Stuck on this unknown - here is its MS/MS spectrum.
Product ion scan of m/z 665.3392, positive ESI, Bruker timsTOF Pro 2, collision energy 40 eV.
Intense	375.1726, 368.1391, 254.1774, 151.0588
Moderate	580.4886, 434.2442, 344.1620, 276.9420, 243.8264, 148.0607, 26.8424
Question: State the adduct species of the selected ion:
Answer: [2M+Na]+
Question: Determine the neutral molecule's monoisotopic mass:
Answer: 321.1752
Question: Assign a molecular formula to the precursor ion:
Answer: C30H50F4N2NaO8+
Question: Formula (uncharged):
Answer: C15H25F2NO4
Question: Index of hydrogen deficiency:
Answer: 3
Question: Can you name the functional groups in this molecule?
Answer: amide; alcohol; methoxy; morpholine
Question: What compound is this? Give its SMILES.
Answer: COCC1CN(C(=O)C(F)(F)C2(O)CCCC2)CC(C)(C)O1
